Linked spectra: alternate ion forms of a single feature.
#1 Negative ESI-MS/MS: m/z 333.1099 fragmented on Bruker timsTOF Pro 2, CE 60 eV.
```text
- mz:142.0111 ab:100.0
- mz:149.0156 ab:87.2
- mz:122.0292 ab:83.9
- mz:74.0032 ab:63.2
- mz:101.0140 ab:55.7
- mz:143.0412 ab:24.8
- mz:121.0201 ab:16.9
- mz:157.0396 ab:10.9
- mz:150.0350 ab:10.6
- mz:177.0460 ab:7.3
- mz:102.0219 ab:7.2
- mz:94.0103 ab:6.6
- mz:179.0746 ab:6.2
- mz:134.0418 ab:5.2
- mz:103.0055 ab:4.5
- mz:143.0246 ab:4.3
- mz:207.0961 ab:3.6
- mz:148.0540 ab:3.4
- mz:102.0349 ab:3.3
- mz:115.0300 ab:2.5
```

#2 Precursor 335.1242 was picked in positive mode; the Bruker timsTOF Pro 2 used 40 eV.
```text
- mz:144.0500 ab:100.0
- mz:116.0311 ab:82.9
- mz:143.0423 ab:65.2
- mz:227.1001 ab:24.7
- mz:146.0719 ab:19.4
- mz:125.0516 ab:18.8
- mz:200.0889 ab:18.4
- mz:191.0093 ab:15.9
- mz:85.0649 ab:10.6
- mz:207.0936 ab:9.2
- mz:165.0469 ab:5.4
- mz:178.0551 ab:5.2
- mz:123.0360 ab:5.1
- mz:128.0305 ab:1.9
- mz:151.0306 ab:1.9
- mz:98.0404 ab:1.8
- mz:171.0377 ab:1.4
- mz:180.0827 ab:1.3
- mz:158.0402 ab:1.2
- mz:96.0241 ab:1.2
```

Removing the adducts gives 334.1172 from 333.1099 as [M-H]-; 334.1169 from 335.1242 as [M+H]+.
Q: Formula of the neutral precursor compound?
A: C14H20F2N2O3S
Q: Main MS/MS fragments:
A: from the [M+H]+ precursor, 227.1001 C11H13F2N2O+, 200.0889 C10H12F2NO+, 191.0093 C6H5F2N2OS+, 143.0423 C6H5F2N2+, 85.0649 C5H9O+
Q: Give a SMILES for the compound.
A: Fc1cc(F)c(NS(=O)(=O)CCC)cc1NC(=O)CCCC
